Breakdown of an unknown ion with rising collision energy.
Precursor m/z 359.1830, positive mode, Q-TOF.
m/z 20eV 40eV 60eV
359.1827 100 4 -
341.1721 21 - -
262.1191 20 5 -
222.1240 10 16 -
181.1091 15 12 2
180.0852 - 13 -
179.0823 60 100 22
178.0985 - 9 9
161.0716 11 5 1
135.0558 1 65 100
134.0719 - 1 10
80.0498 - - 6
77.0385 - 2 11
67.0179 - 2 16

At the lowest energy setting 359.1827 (C17H23N6O3+) is the base peak; at the highest, 135.0558 (C7H7N2O+) is.
Identify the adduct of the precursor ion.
[M+H]+
Fragment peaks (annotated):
341.1721 C17H21N6O2+; 262.1191 C13H16N3O3+; 222.1240 C11H16N3O2+; 181.1091 C8H13N4O+; 179.0823 C9H11N2O2+; 161.0716 C9H9N2O+; 135.0558 C7H7N2O+; 67.0179 C4H3O+
Elemental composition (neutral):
C17H22N6O3
Tentative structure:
CC1Cc2c(C(=O)N3CCN(c4cnn(C)c4)C(=O)C3)n[nH]c2C(C)O1
